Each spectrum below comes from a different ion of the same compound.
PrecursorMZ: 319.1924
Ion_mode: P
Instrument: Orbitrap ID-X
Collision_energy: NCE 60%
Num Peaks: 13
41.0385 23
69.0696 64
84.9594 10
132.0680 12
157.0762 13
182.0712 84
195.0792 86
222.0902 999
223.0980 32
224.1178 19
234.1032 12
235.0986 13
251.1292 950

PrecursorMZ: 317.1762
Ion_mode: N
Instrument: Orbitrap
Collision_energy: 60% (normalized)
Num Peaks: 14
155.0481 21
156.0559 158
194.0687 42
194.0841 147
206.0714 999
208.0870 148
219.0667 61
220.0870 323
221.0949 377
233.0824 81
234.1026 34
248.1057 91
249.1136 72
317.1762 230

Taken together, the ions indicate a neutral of 318.1851 from 319.1924 as [M+H]+, 318.1835 from 317.1762 as [M-H]-.
Based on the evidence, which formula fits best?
C20H22N4
Assign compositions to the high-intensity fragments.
from the [M+H]+ precursor, 251.1292 C15H15N4+; 223.0980 C13H11N4+; 222.0902 C13H10N4+; 69.0696 C5H9+
What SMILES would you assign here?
c1(CCC)cc(NC2CCCC2)n2c(nc3ccccc32)c1C#N
